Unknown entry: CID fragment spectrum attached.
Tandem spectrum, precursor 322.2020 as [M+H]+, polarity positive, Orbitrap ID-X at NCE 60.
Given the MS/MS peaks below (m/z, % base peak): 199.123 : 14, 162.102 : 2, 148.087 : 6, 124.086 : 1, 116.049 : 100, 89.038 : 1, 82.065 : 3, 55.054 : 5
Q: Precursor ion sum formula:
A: C19H24N5+
Q: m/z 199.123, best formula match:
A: C13H15N2+
Q: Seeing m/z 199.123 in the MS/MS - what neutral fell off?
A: C6H9N3
Q: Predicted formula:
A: C19H23N5
Q: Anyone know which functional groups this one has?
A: tertiary amine; aniline nitrogen; nitrile; benzene ring; piperidine; pyrimidine
Q: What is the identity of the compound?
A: 3-({3-[methyl(5-methylpyrimidin-2-yl)amino]piperidin-1-yl}methyl)benzonitrile
Q: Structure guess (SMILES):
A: Cc1cnc(N(C)C2CCCN(Cc3cccc(C#N)c3)C2)nc1
